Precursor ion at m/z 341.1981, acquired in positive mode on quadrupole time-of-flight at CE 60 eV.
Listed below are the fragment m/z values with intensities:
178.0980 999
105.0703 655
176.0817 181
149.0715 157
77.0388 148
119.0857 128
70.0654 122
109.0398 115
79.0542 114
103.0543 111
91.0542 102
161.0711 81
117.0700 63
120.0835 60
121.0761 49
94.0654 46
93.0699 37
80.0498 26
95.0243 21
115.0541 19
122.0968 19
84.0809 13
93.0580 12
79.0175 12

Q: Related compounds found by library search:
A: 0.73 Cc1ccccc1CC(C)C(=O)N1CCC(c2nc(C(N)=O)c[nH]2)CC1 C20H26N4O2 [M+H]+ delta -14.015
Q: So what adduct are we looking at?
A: [M+H]+
Q: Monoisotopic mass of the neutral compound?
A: 340.1899
Q: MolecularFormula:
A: C19H24N4O2
Q: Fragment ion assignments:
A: 178.0980 C9H12N3O+; 176.0817 C9H10N3O+; 105.0703 C8H9+
Q: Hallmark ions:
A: 91.0542 = benzyl/tropylium, 77.0388 = phenyl
Q: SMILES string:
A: Cc1ccc(CCC(=O)N2CCCC(c3cc(C(N)=O)[nH]n3)C2)cc1
